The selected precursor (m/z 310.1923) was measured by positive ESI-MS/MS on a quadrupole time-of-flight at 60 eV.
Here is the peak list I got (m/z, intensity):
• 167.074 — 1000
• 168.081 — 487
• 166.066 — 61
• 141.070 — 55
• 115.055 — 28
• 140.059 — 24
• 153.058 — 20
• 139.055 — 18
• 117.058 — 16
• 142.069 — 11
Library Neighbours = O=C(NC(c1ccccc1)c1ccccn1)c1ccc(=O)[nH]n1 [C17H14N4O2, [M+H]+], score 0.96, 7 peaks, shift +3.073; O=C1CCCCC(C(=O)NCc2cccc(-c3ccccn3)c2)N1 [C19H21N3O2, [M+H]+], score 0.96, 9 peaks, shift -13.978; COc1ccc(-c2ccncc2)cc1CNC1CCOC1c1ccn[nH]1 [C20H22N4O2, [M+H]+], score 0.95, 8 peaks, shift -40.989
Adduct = [M+H]+
Formula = C19H23N3O
Fragments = 168.081 C12H10N+, 167.074 C12H9N+, 166.066 C12H8N+
Smiles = CNC(=O)C1CCCCN1Cc1cccc(-c2ccccn2)c1
